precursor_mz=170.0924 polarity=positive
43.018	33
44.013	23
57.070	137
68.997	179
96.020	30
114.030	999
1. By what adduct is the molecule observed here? [M+H]+
2. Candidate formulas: C7H11N3O2 (0.0 ppm)
3. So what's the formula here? C7H11N3O2
4. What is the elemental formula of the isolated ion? C7H12N3O2+
5. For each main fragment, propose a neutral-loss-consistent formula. 114.030 C3H4N3O2+, 57.070 C4H9+
6. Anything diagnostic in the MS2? 57.070 = butyl cation
7. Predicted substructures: carboxylic acid
8. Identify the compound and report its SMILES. CC(C)(C)n1cc(C(=O)O)nn1
9. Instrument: Orbitrap ID-X
10. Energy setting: 20% (normalized)
